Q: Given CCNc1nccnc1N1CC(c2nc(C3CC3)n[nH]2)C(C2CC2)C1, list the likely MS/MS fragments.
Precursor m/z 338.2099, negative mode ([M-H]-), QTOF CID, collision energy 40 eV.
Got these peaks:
Large (30-100%): 188.1198 [C11H14N3-]. Medium (5-30%): 172.0867 [C10H10N3-] 147.0805 [C8H9N3-] 137.0849 [C6H9N4-] 109.0519 [C4H5N4-] 121.0639 [C6H7N3-]. Small (0-5%): 184.0872 [C11H10N3-] 186.1062 338.2149.
